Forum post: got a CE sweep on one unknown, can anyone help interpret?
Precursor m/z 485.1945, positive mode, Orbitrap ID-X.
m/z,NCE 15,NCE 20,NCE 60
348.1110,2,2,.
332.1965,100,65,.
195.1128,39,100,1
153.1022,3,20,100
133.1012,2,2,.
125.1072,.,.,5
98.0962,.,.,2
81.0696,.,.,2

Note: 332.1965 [C18H26N3O3+] is the top peak at low CE, replaced by 153.1022 [C8H13N2O+] once the energy is high.
Q: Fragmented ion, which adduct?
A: [M+H]+
Q: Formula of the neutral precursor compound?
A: C25H29ClN4O4
Q: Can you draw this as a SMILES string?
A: CCOc1ccc(NC(=O)CC2C(=O)NC3CCCCC3N2C(=O)Nc2cccc(Cl)c2)cc1
